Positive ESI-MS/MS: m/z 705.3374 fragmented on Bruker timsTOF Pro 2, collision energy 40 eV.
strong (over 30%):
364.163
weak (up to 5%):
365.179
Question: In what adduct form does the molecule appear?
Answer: [2M+Na]+
Question: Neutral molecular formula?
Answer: C19H23N3O3
Question: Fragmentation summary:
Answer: 364.163 C19H23N3NaO3+
